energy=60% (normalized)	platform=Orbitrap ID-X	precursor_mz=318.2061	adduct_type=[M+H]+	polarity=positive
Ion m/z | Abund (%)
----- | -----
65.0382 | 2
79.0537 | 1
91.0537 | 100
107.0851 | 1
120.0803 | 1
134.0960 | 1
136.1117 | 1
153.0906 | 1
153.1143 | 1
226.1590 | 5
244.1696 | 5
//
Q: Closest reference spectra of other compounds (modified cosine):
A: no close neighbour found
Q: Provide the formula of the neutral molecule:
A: C19H27NO3
Q: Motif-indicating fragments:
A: 91.0537 = benzyl/tropylium
Q: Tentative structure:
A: CCOC(=O)C12CCC(O)CC1CCN(Cc1ccccc1)C2
Q: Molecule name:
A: ethyl 2-benzyl-6-hydroxyoctahydro-8a(1H)-isoquinolinecarboxylate
